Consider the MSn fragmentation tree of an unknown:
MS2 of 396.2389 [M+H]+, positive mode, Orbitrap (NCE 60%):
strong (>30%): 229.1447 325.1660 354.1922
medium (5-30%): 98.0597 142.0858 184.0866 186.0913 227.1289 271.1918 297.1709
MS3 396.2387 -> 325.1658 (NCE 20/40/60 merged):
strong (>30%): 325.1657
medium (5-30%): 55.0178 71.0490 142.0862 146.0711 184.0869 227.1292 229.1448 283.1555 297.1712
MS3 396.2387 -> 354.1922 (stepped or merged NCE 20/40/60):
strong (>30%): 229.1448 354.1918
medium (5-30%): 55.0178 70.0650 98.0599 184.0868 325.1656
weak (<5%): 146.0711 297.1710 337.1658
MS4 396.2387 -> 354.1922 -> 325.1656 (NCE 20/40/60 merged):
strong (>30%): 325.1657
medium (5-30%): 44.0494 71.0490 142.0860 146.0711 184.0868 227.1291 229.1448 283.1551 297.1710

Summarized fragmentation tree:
C22H30N5O2+ -(C4H9N)-> C18H21N4O2+
C22H30N5O2+ -(C3H6)-> C19H24N5O2+ -(CH3N)-> C18H21N4O2+
formula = C22H29N5O2
smiles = CC(C)n1c(N2CC3CN(C(=O)C4CCC(=O)NC4)CC3C2)nc2ccccc21
name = 5-{5-[1-(propan-2-yl)-1H-1,3-benzodiazol-2-yl]-octahydropyrrolo[3,4-c]pyrrole-2-carbonyl}piperidin-2-one
